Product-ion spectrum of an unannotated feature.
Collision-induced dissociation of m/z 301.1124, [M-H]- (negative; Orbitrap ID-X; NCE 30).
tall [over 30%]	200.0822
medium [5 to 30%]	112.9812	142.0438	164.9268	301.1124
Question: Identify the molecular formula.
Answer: C15H18N4OS
Question: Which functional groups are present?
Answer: lactam; benzene ring
Question: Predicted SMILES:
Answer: c1ccc2c(c1)CCC(Nc1nc(CCC)ns1)C(=O)N2
